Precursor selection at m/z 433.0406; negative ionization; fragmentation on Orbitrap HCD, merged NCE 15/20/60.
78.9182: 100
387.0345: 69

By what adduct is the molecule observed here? [M+HCOO]-. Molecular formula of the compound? C18H17BrN2O3. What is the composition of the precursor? C19H18BrN2O5-. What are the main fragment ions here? 387.0345 C18H16BrN2O3-; 78.9182 Br-. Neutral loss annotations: CH2O2 (formic acid from the adduct) to 387.0345. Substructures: amide, benzene ring, furan, aryl bromide. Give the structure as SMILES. O=C(Nc1ccc2c(c1)N(C(=O)C1CC1)CCC2)c1ccc(Br)o1.
